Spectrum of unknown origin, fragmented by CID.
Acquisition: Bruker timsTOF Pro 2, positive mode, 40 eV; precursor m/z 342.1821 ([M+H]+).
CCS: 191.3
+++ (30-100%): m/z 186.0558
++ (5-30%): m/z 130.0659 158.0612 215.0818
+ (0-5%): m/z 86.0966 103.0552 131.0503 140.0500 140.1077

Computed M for [M+H]+: 342.1821 - 1.0073 = 341.1748
Searched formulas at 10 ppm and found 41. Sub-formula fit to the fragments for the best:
C12H23N9OS +0.6 ppm, 92%
C10H25FN7O3P +2.3 ppm, 84%
C19H23N3O3 +2.6 ppm, 100%
C9H21F2N9O3 +3.8 ppm, 84%
Record: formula C19H23N3O3; mass accuracy +2.6 ppm; RDBE 10; chosen by fragment support.
What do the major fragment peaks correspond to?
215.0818 C12H11N2O2+, loss of C7H13NO
186.0558 C11H8NO2+, loss of C8H16N2O
158.0612 C10H8NO+, loss of C9H16N2O2
130.0659 C9H8N+, loss of C10H16N2O3
Assigned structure Cc1nc(-c2ccco2)ccc1C(=O)NCCC(=O)N1CCCCC1; molecular formula C19H23N3O3.
